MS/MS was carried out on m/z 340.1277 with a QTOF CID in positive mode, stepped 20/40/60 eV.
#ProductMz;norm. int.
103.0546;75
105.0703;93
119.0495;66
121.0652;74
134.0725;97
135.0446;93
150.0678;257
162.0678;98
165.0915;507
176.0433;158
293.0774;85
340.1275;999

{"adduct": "[M+H]+", "formula": "C16H16F3N3O2", "smiles": "COc1cc2c(cc1OC)CN(c1nccc(C(F)(F)F)n1)CC2"}
